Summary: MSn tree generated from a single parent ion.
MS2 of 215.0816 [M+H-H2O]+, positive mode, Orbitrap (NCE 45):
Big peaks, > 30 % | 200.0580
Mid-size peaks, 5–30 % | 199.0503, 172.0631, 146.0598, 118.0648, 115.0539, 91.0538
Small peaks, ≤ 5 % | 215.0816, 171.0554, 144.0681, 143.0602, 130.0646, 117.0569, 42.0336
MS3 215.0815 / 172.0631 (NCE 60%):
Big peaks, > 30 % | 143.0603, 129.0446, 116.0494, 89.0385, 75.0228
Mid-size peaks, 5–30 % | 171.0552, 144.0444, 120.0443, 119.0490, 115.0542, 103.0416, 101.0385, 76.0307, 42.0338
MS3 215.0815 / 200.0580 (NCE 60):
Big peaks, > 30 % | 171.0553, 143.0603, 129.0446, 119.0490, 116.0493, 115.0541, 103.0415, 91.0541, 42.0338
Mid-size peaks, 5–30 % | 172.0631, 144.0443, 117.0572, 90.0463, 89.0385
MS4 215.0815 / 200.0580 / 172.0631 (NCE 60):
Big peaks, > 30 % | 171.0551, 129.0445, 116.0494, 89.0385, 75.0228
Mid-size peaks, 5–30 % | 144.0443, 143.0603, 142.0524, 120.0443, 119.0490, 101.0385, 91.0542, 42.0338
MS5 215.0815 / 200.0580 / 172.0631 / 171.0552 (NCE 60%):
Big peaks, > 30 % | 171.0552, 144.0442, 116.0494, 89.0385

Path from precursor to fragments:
C12H11N2O2+, minus C2H3O gives C10H8N2O+
C12H11N2O2+, minus CH3 gives C11H8N2O2+, minus CO gives C10H8N2O+, minus H gives C10H7N2O+
1. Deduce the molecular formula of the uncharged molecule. C12H12N2O3
2. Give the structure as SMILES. COc1ccccc1-c1nn(C)cc1C(=O)O
